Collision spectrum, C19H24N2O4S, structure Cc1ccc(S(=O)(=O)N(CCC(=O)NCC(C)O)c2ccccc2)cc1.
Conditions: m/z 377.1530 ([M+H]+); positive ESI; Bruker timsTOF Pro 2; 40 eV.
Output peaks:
m/z, Rel. Int. (%), assignment
222.136, 15.4, C12H18N2O2+
155.017, 6.3, C7H7O2S+
147.068, 2.8, C9H9NO+
119.074, 8.3, C8H9N+
117.079, 13.1, C5H11NO2+
106.066, 100.0, C7H8N+
99.068, 4.0, C5H9NO+
91.055, 7.2, C7H7+
